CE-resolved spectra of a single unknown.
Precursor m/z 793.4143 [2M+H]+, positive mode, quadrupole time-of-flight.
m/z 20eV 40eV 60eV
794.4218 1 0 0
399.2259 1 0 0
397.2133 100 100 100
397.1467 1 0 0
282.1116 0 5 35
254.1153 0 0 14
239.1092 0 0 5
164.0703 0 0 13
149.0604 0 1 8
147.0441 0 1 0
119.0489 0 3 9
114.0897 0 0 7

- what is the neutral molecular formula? C23H28N2O4
- Best-matching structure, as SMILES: CC1CN(Cc2ccc(C(=O)NCc3ccc4c(c3)OCCO4)cc2)CC(C)O1
- Which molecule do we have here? N-[(2,3-dihydro-1,4-benzodioxin-6-yl)methyl]-4-[(2,6-dimethylmorpholin-4-yl)methyl]benzamide
